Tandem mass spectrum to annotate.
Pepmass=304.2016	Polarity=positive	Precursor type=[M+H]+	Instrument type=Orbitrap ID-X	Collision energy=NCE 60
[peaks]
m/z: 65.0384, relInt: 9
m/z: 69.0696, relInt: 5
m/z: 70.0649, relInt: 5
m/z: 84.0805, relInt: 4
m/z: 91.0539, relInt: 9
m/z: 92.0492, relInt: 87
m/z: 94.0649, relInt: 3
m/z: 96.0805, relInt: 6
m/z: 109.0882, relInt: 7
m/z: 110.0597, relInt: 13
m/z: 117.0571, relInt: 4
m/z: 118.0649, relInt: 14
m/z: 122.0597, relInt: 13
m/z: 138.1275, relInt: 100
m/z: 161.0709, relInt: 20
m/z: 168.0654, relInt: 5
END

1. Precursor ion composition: C17H26N3O2+
2. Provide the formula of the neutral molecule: C17H25N3O2
3. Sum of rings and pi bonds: 7
4. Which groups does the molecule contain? amide, methoxy, tertiary amine, pyridine, piperidine
5. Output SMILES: COc1cc(C)cnc1C(=O)NCC1CCN(C2CC2)CC1
